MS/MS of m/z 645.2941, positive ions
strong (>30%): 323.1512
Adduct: [2M+H]+. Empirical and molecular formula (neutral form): C18H18N4O2. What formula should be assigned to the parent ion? C36H37N8O4+. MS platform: Bruker timsTOF Pro 2. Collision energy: 40 eV. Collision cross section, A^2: 245.1.
